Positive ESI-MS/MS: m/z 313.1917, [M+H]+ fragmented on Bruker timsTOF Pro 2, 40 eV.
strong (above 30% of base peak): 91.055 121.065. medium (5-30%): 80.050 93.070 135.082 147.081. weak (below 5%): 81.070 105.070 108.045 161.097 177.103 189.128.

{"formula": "C19H24N2O2", "smiles": "COc1ccccc1CC1CCCN(C(=O)C2(C#N)CCC2)C1"}
